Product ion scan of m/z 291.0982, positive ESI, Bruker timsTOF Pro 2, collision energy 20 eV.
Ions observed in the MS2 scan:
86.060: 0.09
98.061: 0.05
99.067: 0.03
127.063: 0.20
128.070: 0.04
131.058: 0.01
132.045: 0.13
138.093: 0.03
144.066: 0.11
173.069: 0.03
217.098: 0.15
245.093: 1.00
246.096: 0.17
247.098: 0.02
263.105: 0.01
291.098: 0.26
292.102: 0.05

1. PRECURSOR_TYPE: [M+H]+
2. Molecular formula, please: C14H14N2O5
3. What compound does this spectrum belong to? 4-[2-(4-cyanophenoxy)acetyl]morpholine-2-carboxylic acid
4. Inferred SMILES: C(=O)(O)C1CN(C(=O)COc2ccc(C#N)cc2)CCO1
